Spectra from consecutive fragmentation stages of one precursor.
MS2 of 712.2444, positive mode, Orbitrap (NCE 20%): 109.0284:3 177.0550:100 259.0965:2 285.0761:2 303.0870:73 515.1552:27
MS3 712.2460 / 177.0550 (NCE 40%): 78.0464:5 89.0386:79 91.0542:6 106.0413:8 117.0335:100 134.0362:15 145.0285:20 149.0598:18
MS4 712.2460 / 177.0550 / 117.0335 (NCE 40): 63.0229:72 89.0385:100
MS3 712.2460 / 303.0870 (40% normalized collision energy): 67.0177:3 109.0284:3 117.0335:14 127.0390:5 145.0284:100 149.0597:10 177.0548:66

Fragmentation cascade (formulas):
C32H42NO17+, minus C22H33NO14 gives C10H9O3+, minus C2H4O2 gives C8H5O+
C32H42NO17+, minus C16H27NO11 gives C16H15O6+
Q: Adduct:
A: [M+NH4]+
Q: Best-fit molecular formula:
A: C32H38O17
Q: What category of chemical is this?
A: Phenylpropanoids and polyketides > Cinnamic acids and derivatives > Hydroxycinnamic acids and derivatives
Q: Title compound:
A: helonioside A
Q: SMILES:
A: COc1cc(C=CC(=O)OCC2OC(CO)(OC3OC(CO)C(O)C(O)C3O)C(OC(=O)C=Cc3ccc(O)c(OC)c3)C2O)ccc1O
Q: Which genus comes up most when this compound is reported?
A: Smilax
